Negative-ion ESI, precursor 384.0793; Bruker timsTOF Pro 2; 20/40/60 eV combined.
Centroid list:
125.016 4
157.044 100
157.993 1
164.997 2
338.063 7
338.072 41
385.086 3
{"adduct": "[M+HCOO]-", "neutral_mass": "339.0808", "precursor_ion": "C16H19ClN3O4S-", "fragments": "338.072 C15H17ClN3O2S-; 157.044 C6H9N2OS-; 125.016 C7H6Cl-", "neutral_losses": "CH2O2 (formic acid from the adduct) to 338.072", "formula": "C15H18ClN3O2S", "rdbe": "8", "groups": "methoxy; urea; benzene ring; thiazole; aryl chloride", "smiles": "COCc1nc(CNC(=O)NC(C)c2ccc(Cl)cc2)cs1"}
